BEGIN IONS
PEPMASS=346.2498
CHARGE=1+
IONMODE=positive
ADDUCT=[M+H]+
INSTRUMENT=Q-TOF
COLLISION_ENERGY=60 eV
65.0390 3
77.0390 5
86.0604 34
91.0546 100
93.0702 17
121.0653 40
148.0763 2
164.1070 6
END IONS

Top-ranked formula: C20H31N3O2
Q: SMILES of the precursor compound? C(c1ccccc1OCC(=O)N(C)C)N1CC2(CCNCC2)CC1C
